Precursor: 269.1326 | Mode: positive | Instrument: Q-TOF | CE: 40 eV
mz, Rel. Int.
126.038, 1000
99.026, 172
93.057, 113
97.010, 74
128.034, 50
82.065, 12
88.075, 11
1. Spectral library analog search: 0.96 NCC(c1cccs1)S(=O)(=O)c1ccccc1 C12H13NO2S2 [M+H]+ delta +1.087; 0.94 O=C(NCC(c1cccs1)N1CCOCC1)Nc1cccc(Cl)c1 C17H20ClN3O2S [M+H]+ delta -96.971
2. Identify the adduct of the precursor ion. [M+H]+
3. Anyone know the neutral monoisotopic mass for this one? 268.1245
4. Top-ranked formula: C13H20N2O2S
5. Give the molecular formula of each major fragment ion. 126.038 C6H8NS+, 99.026 C5H7S+, 97.010 C5H5S+, 93.057 C6H7N+
6. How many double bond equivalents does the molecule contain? 5
7. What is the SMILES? CCC(=O)NCC(c1cccs1)N1CCOCC1
